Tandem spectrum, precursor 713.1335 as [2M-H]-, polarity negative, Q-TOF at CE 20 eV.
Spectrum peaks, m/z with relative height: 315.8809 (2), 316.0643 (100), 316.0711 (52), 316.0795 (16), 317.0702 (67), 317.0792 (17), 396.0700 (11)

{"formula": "C15H14ClF2N3O3"}
